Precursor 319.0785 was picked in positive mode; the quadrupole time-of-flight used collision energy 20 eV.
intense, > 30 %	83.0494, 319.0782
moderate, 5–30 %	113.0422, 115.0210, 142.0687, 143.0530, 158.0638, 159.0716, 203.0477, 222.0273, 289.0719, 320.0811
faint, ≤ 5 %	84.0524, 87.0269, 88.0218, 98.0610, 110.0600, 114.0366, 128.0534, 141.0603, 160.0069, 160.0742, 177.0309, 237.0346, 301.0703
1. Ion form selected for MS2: [M+H]+
2. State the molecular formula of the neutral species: C12H18N2O4S2
3. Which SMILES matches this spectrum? Cc1noc(C)c1S(=O)(=O)N1CCSC2COCCC21
4. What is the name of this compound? 3,5-dimethyl-4-{octahydropyrano[3,4-b][1,4]thiazine-1-sulfonyl}-1,2-oxazole
